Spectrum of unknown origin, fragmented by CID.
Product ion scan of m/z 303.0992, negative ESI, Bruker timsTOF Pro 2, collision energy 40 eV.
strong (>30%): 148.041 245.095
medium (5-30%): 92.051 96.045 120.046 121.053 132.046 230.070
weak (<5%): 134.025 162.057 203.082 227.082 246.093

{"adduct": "[M-H]-", "neutral_mass": "304.1059", "fragments": "245.095 C13H13N2O3-; 230.070 C12H10N2O3-; 148.041 C8H6NO2-; 132.046 C8H6NO-; 121.053 C7H7NO-; 120.046 C7H6NO-; 96.045 C5H6NO-; 92.051 C6H6N-", "formula": "C15H16N2O5", "smiles": "Cc1nc(C)c(C(=O)Nc2ccc(OCC(=O)O)cc2C)o1"}
